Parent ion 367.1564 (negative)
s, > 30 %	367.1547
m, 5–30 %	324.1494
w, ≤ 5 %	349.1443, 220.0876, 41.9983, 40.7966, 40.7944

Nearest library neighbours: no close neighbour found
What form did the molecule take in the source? [M-H]-
Possible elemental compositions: C23H20N4O (-0.1 ppm), C13H18F2N10O (+1.0 ppm), C12H22F6N4O2 (-2.8 ppm), C18H20F4N4 (+3.4 ppm); 35 CHNOPSFCl formulas within 5 ppm
Provide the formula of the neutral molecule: C23H20N4O
Which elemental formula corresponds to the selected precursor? C23H19N4O-
Identify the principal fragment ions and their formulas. 324.1494 C22H18N3-
Superclass/class: Quinoline carboxamides
Proposed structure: Cc1ccc(Nc2c(C(N)=O)cnc3cc(-c4ccncc4)ccc23)cc1C
What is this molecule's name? cFMS Receptor Inhibitor II
Instrument: Orbitrap ID-X
Which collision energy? 20% (normalized)
